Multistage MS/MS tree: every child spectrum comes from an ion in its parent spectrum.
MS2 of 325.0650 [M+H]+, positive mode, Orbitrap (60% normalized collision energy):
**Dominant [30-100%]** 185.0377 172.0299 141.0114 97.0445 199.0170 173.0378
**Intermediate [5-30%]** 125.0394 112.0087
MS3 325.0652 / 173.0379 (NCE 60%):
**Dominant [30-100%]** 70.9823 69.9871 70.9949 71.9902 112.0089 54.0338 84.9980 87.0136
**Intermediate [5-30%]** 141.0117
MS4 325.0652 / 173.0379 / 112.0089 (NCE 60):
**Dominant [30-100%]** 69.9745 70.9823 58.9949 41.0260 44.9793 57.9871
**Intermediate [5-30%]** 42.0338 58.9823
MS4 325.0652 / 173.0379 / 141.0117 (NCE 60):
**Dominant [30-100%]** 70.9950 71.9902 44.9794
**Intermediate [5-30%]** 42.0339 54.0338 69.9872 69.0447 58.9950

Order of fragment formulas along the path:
C14H14FN2O4S+, minus C8H5FO2 gives C6H9N2O2S+, minus C2H5O2 gives C4H4N2S+
C14H14FN2O4S+, minus C8H5FO2 gives C6H9N2O2S+, minus CH4O gives C5H5N2OS+
1. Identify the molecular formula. C14H13FN2O4S
2. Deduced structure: N(C(=O)COc1ccccc1F)c1nc(C)c(C(=O)OC)s1
